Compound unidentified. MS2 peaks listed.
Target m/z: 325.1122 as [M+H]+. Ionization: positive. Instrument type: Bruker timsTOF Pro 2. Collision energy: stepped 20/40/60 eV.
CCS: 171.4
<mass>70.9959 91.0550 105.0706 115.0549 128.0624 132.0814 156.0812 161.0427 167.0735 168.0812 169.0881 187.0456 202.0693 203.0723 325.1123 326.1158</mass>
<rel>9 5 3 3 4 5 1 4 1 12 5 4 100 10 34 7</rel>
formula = C17H16N4OS
smiles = O=C(NCc1csc(CCc2ccccc2)n1)c1cnccn1
